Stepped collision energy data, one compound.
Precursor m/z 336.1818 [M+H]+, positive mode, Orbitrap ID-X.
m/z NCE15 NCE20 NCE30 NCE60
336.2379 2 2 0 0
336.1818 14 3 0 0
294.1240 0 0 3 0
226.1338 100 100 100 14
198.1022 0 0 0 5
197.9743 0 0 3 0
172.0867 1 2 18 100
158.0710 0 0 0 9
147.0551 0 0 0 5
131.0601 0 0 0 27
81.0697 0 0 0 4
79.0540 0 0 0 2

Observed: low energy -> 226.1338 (C14H16N3+) base peak; high energy -> 172.0867 (C10H10N3+) base peak.
{"fragments": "226.1338 C14H16N3+, 172.0867 C10H10N3+, 131.0601 C8H7N2+", "formula": "C19H21N5O", "smiles": "Cc1cnc(OCC2CCCN(c3cnc4ccccc4n3)C2)nc1"}
